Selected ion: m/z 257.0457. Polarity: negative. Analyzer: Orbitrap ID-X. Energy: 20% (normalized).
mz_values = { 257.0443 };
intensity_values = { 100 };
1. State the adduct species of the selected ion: [M-H]-
2. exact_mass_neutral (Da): 258.0528
3. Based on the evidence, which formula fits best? C14H10O5
